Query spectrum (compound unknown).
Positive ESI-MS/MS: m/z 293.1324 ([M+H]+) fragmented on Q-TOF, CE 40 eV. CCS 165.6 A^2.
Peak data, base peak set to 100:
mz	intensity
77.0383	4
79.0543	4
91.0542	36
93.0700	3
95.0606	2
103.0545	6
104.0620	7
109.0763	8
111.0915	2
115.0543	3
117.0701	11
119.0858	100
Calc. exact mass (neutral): 292.1245. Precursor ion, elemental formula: C15H21N2O2S+. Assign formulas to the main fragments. 119.0858 C9H11+, 117.0701 C9H9+, 109.0763 C6H9N2+, 104.0620 C8H8+, 103.0545 C8H7+. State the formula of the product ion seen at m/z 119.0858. C9H11+. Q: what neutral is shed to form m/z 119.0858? C6H10N2O2S. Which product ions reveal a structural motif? 77.0383 = phenyl. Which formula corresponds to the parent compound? C15H20N2O2S. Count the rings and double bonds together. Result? 7. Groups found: benzene ring; imidazole. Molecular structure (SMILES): C(C)c1nc(C)cn1S(=O)(=O)c1ccc(C)c(C)c1C.
